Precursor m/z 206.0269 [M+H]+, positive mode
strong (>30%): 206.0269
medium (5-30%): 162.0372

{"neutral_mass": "205.0197", "formula": "C10H7NO2S", "fragments": "162.0372 C9H8NS+", "smiles": "O=C(O)c1cnc(-c2ccccc2)s1", "instrument": "Orbitrap ID-X", "collision_energy": "NCE 20"}
